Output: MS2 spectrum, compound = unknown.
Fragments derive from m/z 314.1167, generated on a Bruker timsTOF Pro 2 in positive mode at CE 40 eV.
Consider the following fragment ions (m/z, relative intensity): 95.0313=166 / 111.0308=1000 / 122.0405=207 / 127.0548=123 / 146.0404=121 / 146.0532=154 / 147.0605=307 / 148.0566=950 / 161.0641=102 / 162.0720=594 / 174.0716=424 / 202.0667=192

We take [M+H]+, so the intact neutral weighs 314.1167 - 1.0073 = 313.1094 Da.
Got 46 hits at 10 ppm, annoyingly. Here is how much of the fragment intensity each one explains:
C11H13F2N7O2 -1.5 ppm, 96%
C14H12FN7O +2.2 ppm, 96%
C12H17FN5O2P -3.1 ppm, 96%
C13H17ClFN5O -3.6 ppm, 92%
Equally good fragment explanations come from C14H12FN7O and C11H13F2N7O2. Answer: C14H12FN7O, with +2.2 ppm error and RDBE 12.
Product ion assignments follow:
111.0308 C3H3N4O+, loss of C11H10FN3
95.0313 C6H4F+, loss of C8H9N7O
The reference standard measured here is 5-cyclopropyl-1-(4-fluorophenyl)-N-(4H-1,2,4-triazol-3-yl)-1H-1,2,3-triazole-4-carboxamide, C14H12FN7O, O=C(Nc1nnc[nH]1)c1nnn(-c2ccc(F)cc2)c1C1CC1.
